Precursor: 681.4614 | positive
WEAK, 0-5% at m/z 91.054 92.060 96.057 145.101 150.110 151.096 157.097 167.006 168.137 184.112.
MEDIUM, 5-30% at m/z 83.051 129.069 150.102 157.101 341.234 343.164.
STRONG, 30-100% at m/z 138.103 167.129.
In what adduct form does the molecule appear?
[2M+H]+
Formula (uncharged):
C20H28N4O
Sum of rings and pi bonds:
9
Structure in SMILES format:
OCC1(C(NCc2nnc3n2CCCCC3)c2ccccc2)CCC1
Instrument:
Bruker timsTOF Pro 2
Collision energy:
60 eV
CCS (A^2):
260.0
